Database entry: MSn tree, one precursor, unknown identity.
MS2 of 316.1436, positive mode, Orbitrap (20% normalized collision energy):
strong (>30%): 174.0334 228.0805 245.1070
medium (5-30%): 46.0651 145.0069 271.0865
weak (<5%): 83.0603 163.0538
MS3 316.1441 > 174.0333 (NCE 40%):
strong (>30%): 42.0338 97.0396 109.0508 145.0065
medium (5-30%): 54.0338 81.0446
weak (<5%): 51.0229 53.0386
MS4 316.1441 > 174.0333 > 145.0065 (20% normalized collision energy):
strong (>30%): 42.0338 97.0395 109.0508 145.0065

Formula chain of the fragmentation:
C12H22N5O3S+ -(C7H14N2O)-> C5H8N3O2S+ -(CH3N)-> C4H5N2O2S+
{"adduct": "[M+H]+", "formula": "C12H21N5O3S", "smiles": "O=S(=O)(c1cnn(C)c1)N1CCC(NC(=O)NCC)CC1"}
